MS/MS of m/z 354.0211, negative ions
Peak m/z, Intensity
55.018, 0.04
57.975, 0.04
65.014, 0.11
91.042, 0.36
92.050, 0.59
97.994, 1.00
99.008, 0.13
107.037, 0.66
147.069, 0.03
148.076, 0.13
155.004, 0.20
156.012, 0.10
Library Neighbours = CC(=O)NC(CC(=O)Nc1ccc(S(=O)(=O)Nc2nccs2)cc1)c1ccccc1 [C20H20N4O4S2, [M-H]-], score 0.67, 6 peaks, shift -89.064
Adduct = [M-H]-
Neutral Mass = 355.0297
Candidate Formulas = C16H9F4NO2S (-1.8 ppm), C11H4F3N7O4 (+1.9 ppm), C15H10N5O2PS (-2.6 ppm), C13H13N3O5S2 (-3.6 ppm), C8H17Cl2F2N5S2 (+3.7 ppm); 64 CHNOPSFCl formulas within 5 ppm
Formula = C13H13N3O5S2
Fragments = 156.012 C6H6NO2S-, 155.004 C6H5NO2S-, 148.076 C9H10NO-, 99.008 C4H3O3-, 97.994 C3H2N2S-, 92.050 C6H6N-, 91.042 C6H5N-, 55.018 C3H3O-
Class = Benzenesulfonamides
Name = succinylsulfathiazole
Smiles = C(CC(=O)O)C(=O)Nc1ccc(S(=O)(=O)Nc2nccs2)cc1
Instrument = Orbitrap ID-X
Collision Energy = NCE 60
